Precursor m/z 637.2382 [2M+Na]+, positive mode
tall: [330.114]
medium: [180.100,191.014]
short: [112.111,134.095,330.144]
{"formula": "C16H21NO3S", "fragments": "330.114 C16H21NNaO3S+, 180.100 C8H15NNaO2+, 134.095 C7H13NNa+", "groups": "carboxylic acid, amide, thiophene", "smiles": "O=C(O)CN(C(=O)C1CC1c1ccsc1)C1CCCCC1", "instrument": "Bruker timsTOF Pro 2", "collision_energy": "40 eV", "ccs": "251.4"}
